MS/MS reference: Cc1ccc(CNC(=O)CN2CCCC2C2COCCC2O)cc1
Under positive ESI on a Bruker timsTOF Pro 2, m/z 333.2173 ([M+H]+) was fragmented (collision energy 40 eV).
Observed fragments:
| Product m/z | Int. |
| :--- | :--- |
| 79.0548 | 4 |
| 81.0703 | 4 |
| 82.0658 | 14 |
| 84.0811 | 100 |
| 96.0819 | 3 |
| 103.0540 | 3 |
| 105.0708 | 67 |
| 110.0969 | 2 |
| 136.1124 | 6 |
| 166.1239 | 24 |
| 184.1338 | 8 |
| 231.1502 | 28 |
| 315.2083 | 2 |
| 333.2167 | 3 |
Collision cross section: 184.1
